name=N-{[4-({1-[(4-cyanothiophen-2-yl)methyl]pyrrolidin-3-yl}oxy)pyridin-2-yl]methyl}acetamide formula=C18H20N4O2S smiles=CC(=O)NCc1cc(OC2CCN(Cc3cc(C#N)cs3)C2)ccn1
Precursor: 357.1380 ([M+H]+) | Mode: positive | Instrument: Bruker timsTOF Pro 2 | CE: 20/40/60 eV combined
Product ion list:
{"peakList": [[94.996,0.02],[108.045,0.07],[122.006,1.00],[125.072,0.10],[149.072,0.03],[167.082,0.17],[191.065,0.39],[357.139,0.34]]}
Collision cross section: 176.6
